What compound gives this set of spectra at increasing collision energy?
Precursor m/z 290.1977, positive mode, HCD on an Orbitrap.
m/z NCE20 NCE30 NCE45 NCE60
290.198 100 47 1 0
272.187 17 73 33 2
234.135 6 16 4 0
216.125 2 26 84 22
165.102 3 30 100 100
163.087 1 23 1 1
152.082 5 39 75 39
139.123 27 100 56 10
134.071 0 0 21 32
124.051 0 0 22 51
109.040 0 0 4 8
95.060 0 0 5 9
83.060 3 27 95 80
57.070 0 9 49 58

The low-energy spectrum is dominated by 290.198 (C15H24N5O+), the high-energy spectrum by 165.102 (C9H13N2O+).
1. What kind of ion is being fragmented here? [M+H]+
2. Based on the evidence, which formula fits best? C15H23N5O
3. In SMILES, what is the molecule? CCc1[nH]nc(NC(=O)c2cc(C(C)(C)C)nn2C)c1C
